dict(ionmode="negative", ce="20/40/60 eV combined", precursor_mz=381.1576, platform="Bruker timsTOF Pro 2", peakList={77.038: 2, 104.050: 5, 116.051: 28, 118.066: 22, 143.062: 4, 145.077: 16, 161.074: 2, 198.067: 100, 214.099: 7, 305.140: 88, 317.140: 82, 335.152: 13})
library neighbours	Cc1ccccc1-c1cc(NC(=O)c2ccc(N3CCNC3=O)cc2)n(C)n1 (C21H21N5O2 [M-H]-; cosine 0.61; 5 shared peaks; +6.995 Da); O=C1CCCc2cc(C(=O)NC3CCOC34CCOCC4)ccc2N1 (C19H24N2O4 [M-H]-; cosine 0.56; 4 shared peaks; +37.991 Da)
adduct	[M+HCOO]-
candidate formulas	C11H22ClFN8O (+1.4 ppm), C8H23ClF2N8O2 (-2.0 ppm), C19H20N4O2 (+2.3 ppm), C18H25ClN2O2 (-3.1 ppm), C15H28O6S (-3.8 ppm); 43 CHNOPSFCl formulas within 10 ppm
formula	C19H20N4O2
smiles	C(=O)(NCc1ccccc1-n1cccn1)NC(CO)c1ccccc1
